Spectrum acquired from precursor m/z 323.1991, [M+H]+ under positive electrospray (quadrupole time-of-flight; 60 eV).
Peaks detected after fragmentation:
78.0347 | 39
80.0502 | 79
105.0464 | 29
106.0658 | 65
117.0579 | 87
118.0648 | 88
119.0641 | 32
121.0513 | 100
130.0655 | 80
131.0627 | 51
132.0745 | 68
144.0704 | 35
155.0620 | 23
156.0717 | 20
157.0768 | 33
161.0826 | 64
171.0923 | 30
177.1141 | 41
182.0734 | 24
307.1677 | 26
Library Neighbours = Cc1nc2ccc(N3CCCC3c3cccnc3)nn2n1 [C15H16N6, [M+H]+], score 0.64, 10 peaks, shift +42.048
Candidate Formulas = C18H22N6 (+3.8 ppm), C13H28FN4O2P (-4.9 ppm), C17H29F3S (-7.4 ppm); 23 CHNOPSFCl formulas within 10 ppm
Formula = C18H22N6
Fragments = 161.0826 C8H9N4+, 131.0627 C8H7N2+, 130.0655 C9H8N+, 121.0513 C5H5N4+, 118.0648 C8H8N+, 117.0579 C8H7N+, 106.0658 C7H8N+, 80.0502 C5H6N+
Smiles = CC(C)(C)c1nnc2ccc(N3CCCC3c3cccnc3)nn12
Name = 3-(1-{3-tert-butyl-[1,2,4]triazolo[4,3-b]pyridazin-6-yl}pyrrolidin-2-yl)pyridine
